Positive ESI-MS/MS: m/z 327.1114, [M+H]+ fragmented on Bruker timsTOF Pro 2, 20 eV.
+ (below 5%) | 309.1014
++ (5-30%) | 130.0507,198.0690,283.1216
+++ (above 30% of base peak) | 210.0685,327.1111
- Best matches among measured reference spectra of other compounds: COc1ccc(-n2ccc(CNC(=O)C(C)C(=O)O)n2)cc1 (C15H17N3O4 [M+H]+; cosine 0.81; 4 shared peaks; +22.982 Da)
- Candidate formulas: C12H20ClFN2O5 (-1.1 ppm), C11H20F2N4OS2 (-1.6 ppm), C15H19ClN2O4 (+2.4 ppm), C13H24ClFN2S2 (-3.8 ppm); 65 CHNOPSFCl formulas within 10 ppm
- what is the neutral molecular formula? C15H19ClN2O4
- Parent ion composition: C15H20ClN2O4+
- Molecular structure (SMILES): CC(C(=O)O)C(=O)NCc1cc(Cl)ccc1N1CCOCC1
